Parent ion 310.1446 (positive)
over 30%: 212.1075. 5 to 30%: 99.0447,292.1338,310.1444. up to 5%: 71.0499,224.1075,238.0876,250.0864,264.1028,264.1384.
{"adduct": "[M+H]+", "formula": "C19H19NO3", "fragments": "292.1338 C19H18NO2+; 212.1075 C14H14NO+; 99.0447 C5H7O2+; 71.0499 C4H7O+", "neutral_losses": "H2O (water) to 292.1338", "smiles": "O=C(Nc1cccc(-c2ccc3c(c2)CCO3)c1)C1CCOC1", "instrument": "Bruker timsTOF Pro 2", "collision_energy": "20 eV"}
